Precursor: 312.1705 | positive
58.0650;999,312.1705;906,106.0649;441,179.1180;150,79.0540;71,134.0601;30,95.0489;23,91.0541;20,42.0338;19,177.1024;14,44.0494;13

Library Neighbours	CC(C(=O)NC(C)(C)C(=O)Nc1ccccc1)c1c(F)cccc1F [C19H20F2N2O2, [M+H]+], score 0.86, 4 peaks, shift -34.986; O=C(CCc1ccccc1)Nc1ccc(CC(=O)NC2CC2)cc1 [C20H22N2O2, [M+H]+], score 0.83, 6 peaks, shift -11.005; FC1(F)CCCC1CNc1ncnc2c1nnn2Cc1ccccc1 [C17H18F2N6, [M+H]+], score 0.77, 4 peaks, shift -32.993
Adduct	[M]+
Formula	C18H22N3O2+
Class	Amino acids, peptides, and analogues
Smiles	C[N+](C)(CC(=O)Nc1ccccc1)CC(=O)Nc1ccccc1
Name	Carcainium
Instrument	Orbitrap ID-X
Collision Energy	NCE 20/45/60 merged
